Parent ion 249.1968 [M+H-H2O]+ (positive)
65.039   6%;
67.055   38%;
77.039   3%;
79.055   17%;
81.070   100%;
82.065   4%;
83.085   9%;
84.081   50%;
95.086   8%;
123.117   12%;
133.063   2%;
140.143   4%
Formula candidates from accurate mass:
C12H27FN2O3 (-1.8 ppm), C15H26N2O2 (+2.5 ppm), C10H27ClN6 (+5.7 ppm), C8H23FN8O (+8.3 ppm); 5 CHNOPSFCl formulas within 10 ppm
Assigned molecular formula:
C15H26N2O2
Which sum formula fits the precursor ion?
C15H25N2O+
Compound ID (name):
1-(2-cyclohexylcyclopropyl)-3-{[1-(hydroxymethyl)cyclopropyl]methyl}urea
Predicted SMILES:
O=C(NCC1(CO)CC1)NC1CC1C1CCCCC1
Instrument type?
Bruker timsTOF Pro 2
Collision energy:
40 eV
Collision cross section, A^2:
164.8
